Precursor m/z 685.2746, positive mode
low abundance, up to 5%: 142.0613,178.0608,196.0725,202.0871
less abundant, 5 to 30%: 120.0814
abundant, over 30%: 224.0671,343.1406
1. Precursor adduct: [2M+H]+
2. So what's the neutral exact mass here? 342.1328
3. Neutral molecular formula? C17H18N4O4
4. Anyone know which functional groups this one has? carboxylic acid; amide; lactam; benzene ring; pyrazole
5. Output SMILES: Cc1ccc(N2CC(C(=O)Nc3ccn(CC(=O)O)n3)CC2=O)cc1
6. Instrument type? Bruker timsTOF Pro 2
7. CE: 40 eV
8. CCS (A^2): 249.9
